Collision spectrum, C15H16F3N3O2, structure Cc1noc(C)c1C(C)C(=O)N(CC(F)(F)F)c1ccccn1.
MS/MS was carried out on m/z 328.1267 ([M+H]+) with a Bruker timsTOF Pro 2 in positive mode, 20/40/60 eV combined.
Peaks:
67.0419 3 C4H5N+; 78.0341 7 C5H4N+
82.0653 56 C5H8N+; 107.0610 7
110.0606 3; 124.0761 74 C7H10NO+
137.0513 4 C7H6FN2+; 152.0710 15 C8H10NO2+
157.0577 13 C7H7F2N2+; 177.0640 100 C7H8F3N2+
328.1274 42 C15H17F3N3O2+
